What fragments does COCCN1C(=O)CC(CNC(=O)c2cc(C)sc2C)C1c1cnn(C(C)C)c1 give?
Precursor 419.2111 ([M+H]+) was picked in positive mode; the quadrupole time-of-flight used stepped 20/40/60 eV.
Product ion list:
154.087 100 C8H12NO2+
264.172 40 C14H22N3O2+
252.171 28 C13H22N3O2+
139.022 25 C7H7OS+
232.145 23 C13H18N3O+
142.087 18 C7H12NO2+
419.212 11 C21H31N4O3S+
119.061 10 C7H7N2+
107.061 9 C6H7N2+
190.098 8 C10H12N3O+
161.108 7 C10H13N2+
220.145 7 C12H18N3O+
149.108 6 C9H13N2+
309.127 6 C15H21N2O3S+
147.056 6 C8H7N2O+
189.102 4 C11H13N2O+
178.098 3 C9H12N3O+
111.027 3 C6H7S+
177.103 3 C10H13N2O+
124.077 3 C7H10NO+
CCS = 203.3
